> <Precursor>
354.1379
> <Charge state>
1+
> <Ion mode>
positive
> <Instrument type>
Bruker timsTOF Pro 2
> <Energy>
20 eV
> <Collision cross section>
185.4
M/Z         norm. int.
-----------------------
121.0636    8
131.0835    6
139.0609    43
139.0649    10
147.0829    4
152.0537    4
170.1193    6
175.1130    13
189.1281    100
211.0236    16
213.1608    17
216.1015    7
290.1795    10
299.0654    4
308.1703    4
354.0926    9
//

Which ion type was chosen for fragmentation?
[M+H]+
What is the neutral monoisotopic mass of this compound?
353.1297
Top-ranked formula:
C17H23NO5S
Output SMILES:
O=C(O)CC1CCCCN1S(=O)(=O)CCc1ccc2c(c1)CCO2
